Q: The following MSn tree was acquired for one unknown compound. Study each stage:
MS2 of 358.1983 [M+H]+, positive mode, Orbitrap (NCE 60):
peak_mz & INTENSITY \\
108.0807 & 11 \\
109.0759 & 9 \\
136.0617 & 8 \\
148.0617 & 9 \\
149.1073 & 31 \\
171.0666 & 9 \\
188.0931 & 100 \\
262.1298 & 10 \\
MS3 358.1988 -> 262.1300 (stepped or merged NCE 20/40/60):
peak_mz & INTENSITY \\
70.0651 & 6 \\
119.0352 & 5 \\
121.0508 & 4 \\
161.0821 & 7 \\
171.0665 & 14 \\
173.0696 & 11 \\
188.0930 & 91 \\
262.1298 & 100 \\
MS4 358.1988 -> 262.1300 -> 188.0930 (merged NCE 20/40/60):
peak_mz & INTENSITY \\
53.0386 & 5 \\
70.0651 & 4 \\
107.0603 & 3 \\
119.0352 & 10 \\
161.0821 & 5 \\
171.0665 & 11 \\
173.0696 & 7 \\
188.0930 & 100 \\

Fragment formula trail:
C17H24N7O2+ -(C5H8N2)-> C12H16N5O2+ -(C3H6O2)-> C9H10N5+
Elemental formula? C17H23N7O2
Proposed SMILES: Cc1n[nH]c(C)c1C1CCCN1c1ncnc2c1ncn2C(CO)CO
